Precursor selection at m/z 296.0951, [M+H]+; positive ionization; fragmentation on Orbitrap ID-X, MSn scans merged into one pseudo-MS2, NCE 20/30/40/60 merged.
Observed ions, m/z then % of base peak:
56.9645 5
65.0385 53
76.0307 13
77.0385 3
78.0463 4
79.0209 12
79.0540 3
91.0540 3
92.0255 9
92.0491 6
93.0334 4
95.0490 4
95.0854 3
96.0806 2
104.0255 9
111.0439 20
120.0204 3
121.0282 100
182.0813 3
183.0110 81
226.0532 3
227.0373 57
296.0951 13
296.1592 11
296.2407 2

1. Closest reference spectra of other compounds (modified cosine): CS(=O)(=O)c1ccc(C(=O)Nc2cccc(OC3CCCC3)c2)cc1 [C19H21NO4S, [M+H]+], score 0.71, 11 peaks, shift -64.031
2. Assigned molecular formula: C14H17NO4S
3. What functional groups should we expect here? amide, sulfone, benzene ring, morpholine
4. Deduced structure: CS(=O)(=O)c1ccc(C(=O)N2CCOCC23CC3)cc1
